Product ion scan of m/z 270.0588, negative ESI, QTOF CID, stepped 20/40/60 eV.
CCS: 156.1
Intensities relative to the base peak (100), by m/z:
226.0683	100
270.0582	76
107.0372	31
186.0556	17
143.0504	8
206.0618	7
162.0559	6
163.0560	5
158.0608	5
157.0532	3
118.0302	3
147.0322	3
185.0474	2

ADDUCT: [M-H]-
FORMULA: C12H11F2NO4
SMILES: O=C(O)c1cc(NC(=O)C2CC(F)(F)C2)ccc1O
NAME: 5-(3,3-difluorocyclobutaneamido)-2-hydroxybenzoic acid
